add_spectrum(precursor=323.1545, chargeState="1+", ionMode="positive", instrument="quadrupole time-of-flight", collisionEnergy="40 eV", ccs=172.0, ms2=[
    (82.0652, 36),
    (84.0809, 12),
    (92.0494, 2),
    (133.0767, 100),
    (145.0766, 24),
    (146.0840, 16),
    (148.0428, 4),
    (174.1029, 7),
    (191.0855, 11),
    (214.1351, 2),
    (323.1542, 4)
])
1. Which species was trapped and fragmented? [M+H]+
2. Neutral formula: C15H22N4O2S
3. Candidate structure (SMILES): CCNS(=O)(=O)C1CCN(Cc2cnc3c(C)cccn23)C1
